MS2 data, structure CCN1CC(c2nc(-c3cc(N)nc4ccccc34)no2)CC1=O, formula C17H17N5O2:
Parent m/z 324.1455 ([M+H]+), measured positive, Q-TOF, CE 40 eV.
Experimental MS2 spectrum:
over 30%: 170.072 185.083 186.067 | 5 to 30%: 141.045 239.094 324.146 | up to 5%: 84.045 112.076 153.046 168.057 296.115
